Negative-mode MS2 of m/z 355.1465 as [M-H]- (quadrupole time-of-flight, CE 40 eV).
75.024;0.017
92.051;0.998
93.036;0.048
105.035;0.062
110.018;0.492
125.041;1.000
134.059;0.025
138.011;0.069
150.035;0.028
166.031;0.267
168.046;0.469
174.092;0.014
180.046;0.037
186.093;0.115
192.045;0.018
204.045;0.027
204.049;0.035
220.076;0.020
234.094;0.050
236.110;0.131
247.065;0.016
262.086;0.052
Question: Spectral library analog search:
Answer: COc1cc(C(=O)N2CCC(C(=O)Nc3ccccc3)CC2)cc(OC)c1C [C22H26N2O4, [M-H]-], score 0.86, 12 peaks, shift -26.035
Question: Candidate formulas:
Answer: C20H21FN2O3 (+0.4 ppm), C13H18F2N8O2 (+4.8 ppm), C10H22ClF5N6 (+6.5 ppm), C12H26ClFN6OS (-6.6 ppm), C16H17FN8O (+8.0 ppm); 67 CHNOPSFCl formulas within 10 ppm
Question: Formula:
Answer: C20H21FN2O3
Question: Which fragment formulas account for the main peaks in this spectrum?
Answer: 168.046 C8H7FNO2-, 166.031 C8H5FNO2-, 125.041 C7H6FO-, 110.018 C6H3FO-, 92.051 C6H6N-
Question: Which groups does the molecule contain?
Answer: amide; methoxy; benzene ring; piperidine; aryl fluoride
Question: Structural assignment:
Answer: COc1ccc(C(=O)N2CCCC(C(=O)Nc3ccccc3)C2)cc1F
